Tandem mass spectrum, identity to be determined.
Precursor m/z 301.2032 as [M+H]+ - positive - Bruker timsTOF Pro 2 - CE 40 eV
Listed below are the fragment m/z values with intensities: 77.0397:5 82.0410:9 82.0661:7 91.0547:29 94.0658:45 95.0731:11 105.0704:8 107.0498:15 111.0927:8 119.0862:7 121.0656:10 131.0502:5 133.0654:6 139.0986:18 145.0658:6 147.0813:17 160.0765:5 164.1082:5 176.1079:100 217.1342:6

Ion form [M+H]+; neutral M computed as 301.2032 - 1.0073 = 300.1959.
10 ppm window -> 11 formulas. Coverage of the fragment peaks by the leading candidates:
C14H25FN4O2 -0.8 ppm, 55%
C15H29N2O2P -2.5 ppm, 55%
C17H24N4O +3.0 ppm, 100%
C10H21FN10 +8.2 ppm, 87%
Second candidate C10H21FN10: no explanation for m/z 107.0498. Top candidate C17H24N4O: C7H7O+.
Best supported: C17H24N4O, mass error +3.0 ppm, RDBE 8.
My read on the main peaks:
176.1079 C11H14NO+, loss of C6H11N3
147.0813 C10H11O+, loss of C7H14N4
139.0986 C6H11N4+, loss of C11H14O
107.0498 C7H7O+, loss of C10H18N4
95.0731 C6H9N+, loss of C11H16N3O
94.0658 C6H8N+, loss of C11H17N3O
91.0547 C7H7+, loss of C10H18N4O; benzyl/tropylium
Assign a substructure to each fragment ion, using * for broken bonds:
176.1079 *CN1Cc2ccccc2OCC1C
147.0813 *Cc1ccccc1OCC(*)C
91.0547 *Cc1ccccc1*
Spectrum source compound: CC1COc2ccccc2CN1Cc1cn(C(C)(C)C)nn1, C17H24N4O.
